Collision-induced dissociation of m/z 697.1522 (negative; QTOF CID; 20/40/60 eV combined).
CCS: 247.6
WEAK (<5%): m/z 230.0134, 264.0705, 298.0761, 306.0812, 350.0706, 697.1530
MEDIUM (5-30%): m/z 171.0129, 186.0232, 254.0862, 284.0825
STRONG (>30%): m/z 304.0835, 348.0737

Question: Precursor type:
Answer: [2M-H]-
Question: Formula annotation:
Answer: C14H17F2NO5S
Question: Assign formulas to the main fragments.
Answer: 254.0862 C12H16NO3S-, 186.0232 C7H8NO3S-
Question: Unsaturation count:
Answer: 6
Question: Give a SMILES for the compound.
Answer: COc1cc(S(=O)(=O)NCC2C(C)(C)C2(F)F)ccc1C(=O)O
